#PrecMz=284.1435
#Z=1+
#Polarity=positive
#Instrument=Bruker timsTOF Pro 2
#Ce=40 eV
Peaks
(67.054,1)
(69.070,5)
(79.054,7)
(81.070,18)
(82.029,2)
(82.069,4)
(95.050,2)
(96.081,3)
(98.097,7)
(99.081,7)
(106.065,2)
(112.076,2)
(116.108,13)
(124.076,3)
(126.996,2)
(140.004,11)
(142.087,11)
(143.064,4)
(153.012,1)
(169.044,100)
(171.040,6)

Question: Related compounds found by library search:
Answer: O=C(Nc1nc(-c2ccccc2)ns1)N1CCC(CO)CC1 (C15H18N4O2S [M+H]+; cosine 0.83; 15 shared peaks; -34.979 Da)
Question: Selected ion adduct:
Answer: [M+H]+
Question: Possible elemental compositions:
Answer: C13H18F5N (+1.0 ppm), C13H21N3O2S (+2.7 ppm), C11H26NO3PS (-3.1 ppm), C15H22ClNO2 (+8.2 ppm), C14H22NO3P (+8.8 ppm); 19 CHNOPSFCl formulas within 10 ppm
Question: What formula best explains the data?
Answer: C13H21N3O2S
Question: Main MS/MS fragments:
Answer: 169.044 C7H9N2OS+, 116.108 C6H14NO+, 81.070 C6H9+
Question: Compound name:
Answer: 4-(hydroxymethyl)-N-(4-propyl-1,3-thiazol-2-yl)piperidine-1-carboxamide
Question: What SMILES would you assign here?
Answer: CCCc1csc(NC(=O)N2CCC(CO)CC2)n1
